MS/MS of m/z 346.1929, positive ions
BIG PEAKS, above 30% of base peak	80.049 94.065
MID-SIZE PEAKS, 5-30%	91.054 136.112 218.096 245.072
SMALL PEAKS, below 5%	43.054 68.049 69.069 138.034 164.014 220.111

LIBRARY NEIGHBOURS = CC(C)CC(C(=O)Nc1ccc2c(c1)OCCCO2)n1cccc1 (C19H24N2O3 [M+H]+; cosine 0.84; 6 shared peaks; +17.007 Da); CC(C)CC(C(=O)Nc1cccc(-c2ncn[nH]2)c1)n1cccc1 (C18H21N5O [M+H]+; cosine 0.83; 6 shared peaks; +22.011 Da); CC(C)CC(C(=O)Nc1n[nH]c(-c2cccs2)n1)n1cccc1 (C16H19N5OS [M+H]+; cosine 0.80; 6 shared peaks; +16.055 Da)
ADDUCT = [M+H]+
FORMULA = C19H24FN3O2
PRECURSOR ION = C19H25FN3O2+
SMILES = CC(C)CC(C(=O)Nc1ccc(F)c(C(=O)N(C)C)c1)n1cccc1
INSTRUMENT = Orbitrap ID-X
COLLISION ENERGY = NCE 60%
